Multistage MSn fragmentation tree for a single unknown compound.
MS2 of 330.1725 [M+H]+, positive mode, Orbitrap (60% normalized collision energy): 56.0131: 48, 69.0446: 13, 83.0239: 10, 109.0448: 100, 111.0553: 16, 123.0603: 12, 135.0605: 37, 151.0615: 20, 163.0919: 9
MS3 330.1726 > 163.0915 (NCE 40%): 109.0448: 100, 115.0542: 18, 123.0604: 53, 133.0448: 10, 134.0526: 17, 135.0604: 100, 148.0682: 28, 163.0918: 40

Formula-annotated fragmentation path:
C17H21FN5O+ -(C6H9N5O)-> C11H12F+
formula: C17H20FN5O
smiles: O=C(NCC1(Cc2ccc(F)cc2)CC1)N1CCn2ncnc2C1
